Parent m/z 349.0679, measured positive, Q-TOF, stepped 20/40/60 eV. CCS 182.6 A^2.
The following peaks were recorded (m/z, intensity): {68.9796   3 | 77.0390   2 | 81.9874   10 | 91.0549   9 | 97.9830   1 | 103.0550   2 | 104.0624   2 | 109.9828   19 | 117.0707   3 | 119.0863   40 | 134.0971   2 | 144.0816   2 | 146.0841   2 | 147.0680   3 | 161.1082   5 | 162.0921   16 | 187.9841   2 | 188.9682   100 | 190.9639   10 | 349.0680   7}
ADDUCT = [M+H]+
PRECURSOR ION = C16H17N2O3S2+
FRAGMENTS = 161.1082 C10H13N2+; 119.0863 C9H11+; 117.0707 C9H9+; 91.0549 C7H7+; 81.9874 C4H2S+
FORMULA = C16H16N2O3S2
GROUPS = benzene ring, thiophene
SMILES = O=S(C)(=O)c1cc(-c2nc(Cc3cc(C)ccc3C)no2)cs1
